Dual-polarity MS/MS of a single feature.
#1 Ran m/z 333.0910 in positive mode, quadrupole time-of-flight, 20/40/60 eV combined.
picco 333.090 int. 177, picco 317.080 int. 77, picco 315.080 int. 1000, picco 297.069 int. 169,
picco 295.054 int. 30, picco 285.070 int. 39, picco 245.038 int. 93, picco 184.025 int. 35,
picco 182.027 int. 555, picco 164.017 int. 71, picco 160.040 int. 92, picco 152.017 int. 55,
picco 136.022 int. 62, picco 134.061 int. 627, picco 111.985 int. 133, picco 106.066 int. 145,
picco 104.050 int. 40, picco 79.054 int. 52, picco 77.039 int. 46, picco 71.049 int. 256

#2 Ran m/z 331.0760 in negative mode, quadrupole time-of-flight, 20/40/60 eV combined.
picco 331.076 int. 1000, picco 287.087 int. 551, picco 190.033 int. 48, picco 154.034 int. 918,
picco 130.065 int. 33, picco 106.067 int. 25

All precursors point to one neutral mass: 332.0837 from 333.0910 as [M+H]+, 332.0833 from 331.0760 as [M-H]-.
formula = C16H16N2O4S
fragments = from the [M-H]- precursor, 287.087 C15H15N2O2S-; 154.034 C7H8NOS-
name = 5-methyl-2-[2-(oxolan-2-yl)-1,3-thiazole-4-amido]benzoic acid
smiles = Cc1ccc(NC(=O)c2csc(C3CCCO3)n2)c(C(=O)O)c1
